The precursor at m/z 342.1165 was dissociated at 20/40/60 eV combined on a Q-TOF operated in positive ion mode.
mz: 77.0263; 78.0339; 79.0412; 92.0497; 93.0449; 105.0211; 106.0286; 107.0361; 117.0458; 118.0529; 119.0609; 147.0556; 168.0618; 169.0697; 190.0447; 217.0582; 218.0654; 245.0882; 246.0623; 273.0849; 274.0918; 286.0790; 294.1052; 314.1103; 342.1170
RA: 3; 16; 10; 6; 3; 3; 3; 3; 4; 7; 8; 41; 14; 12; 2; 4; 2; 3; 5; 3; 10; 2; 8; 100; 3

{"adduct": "[M+H]+", "formula": "C17H13F2N5O", "smiles": "n1nccn1-c1cncc(C(=O)N2CCCc3cc(F)c(F)cc32)c1"}
